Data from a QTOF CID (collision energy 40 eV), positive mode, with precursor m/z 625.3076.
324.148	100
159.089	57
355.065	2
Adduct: [2M+Na]+
Formula: C17H20FN3O
Precursor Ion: C34H40F2N6NaO2+
Groups: urea; benzene ring; pyridine; aryl fluoride
Smiles: CC(NC(=O)N(C)CCc1ccccn1)c1ccc(F)cc1
